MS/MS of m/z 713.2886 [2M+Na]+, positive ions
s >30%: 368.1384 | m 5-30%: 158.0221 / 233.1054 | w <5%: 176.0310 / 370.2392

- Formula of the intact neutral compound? C18H20FN3O3
- What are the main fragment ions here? 368.1384 C18H20FN3NaO3+
- Inferred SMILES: Cc1ccc(C(=O)N(CC(=O)Nc2ccc(F)cc2)C(C)C)c(=O)[nH]1
- Instrument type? Bruker timsTOF Pro 2
- Collision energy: 20/40/60 eV combined
- CCS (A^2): 255.6
